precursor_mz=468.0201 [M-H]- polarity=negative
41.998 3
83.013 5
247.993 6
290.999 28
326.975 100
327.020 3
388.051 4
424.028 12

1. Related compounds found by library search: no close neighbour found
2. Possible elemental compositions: C18H6ClF6N7 (-0.8 ppm), C19H17Cl2N3O5S (+1.7 ppm), C23H5F6N3O2 (-2.6 ppm), C21H15Cl2F2NO5 (-4.6 ppm); 209 CHNOPSFCl formulas within 5 ppm
3. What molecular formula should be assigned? C19H17Cl2N3O5S
4. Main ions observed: 424.028 C18H16Cl2N3O3S-; 83.013 C4H3O2-; 41.998 CNO-
5. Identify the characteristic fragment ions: 41.998 = cyanate
6. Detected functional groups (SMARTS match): carboxylic acid, amide, lactam, thioether, benzene ring, aryl chloride
7. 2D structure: Cc1onc(-c2c(Cl)cccc2Cl)c1C(=O)NC1C(=O)N2C1SC(C)(C)C2C(=O)O
8. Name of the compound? dicloxacillin
9. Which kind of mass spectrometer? Orbitrap ID-X
10. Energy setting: stepped or merged NCE 15/20/60
